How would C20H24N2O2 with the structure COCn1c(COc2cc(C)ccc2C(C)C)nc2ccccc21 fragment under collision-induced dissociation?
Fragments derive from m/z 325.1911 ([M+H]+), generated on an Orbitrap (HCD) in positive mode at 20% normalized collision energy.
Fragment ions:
131.0602  80 <C8H7N2+>; 145.0758  172 <C9H9N2+>; 146.0836  502 <C9H10N2+>; 175.0865  231 <C10H11N2O+>; 176.0943  311 <C10H12N2O+>; 283.1443  84 <C17H19N2O2+>; 293.1647  163 <C19H21N2O+>; 325.1909  1000 <C20H25N2O2+>
